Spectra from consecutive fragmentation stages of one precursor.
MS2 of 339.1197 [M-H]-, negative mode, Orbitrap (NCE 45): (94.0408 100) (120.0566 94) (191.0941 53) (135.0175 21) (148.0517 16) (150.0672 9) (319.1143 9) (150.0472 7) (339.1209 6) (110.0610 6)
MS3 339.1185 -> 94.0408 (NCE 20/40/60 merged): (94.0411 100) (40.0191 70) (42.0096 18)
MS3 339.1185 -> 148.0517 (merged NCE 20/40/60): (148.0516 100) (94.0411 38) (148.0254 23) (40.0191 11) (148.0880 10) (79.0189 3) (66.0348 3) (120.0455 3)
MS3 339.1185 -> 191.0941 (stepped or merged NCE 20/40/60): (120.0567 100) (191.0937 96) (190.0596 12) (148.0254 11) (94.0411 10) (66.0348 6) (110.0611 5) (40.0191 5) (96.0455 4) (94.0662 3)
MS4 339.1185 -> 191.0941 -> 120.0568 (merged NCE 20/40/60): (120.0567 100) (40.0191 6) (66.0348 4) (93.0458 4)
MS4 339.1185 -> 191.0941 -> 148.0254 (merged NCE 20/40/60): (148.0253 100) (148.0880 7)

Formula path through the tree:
C14H14F3N6O- -(C10H10F3N3O)-> C4H4N3-
C14H14F3N6O- -(C7H8F3N3)-> C7H6N3O-
C14H14F3N6O- -(C5H3F3N2)-> C9H11N4O- -(C3H5NO)-> C6H6N3-
Q: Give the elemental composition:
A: C14H15F3N6O
Q: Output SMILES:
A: O=C(C1CCc2n[nH]nc2C1)N1CCn2c(cnc2C(F)(F)F)C1
